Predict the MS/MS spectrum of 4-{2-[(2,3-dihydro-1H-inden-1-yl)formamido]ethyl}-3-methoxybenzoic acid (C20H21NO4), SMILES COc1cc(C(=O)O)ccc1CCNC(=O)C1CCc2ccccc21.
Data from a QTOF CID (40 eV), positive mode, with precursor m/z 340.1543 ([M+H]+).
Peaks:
mzs: [79.0552,91.0552,103.0549,105.0707,115.0550,117.0707,131.0503,133.0654,135.0811,149.0603,161.0602,179.0710]
intensities: [3,5,3,10,9,100,4,3,5,3,10,34]
ion: ["C6H7+","C7H7+","C8H7+","C8H9+","C9H7+","C9H9+","C9H7O+","C9H9O+","C9H11O+","C9H9O2+","C10H9O2+","C10H11O3+"]
Collision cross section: 182.4
